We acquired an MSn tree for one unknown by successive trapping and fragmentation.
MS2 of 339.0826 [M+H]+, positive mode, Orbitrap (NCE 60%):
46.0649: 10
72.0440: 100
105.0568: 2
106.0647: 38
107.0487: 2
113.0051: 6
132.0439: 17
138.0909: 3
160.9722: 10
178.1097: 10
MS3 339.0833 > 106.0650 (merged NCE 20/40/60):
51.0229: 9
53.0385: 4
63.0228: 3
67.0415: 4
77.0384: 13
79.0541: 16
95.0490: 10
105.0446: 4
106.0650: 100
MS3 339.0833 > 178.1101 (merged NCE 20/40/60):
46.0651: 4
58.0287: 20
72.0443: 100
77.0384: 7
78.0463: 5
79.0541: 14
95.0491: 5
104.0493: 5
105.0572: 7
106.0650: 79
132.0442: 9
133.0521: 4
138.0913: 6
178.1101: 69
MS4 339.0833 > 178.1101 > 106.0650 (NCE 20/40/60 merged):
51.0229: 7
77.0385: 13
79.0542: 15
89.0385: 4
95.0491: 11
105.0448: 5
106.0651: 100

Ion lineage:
C15H19N2O3S2+ -(C8H11NO3S2)-> C7H8N+
C15H19N2O3S2+ -(C5H5O2S2)-> C10H14N2O+ -(C3H6NO)-> C7H8N+
Candidate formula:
C15H18N2O3S2
Report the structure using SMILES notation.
Cc1ccc(S(=O)(=O)Nc2ccc(CC(=O)N(C)C)cc2)s1
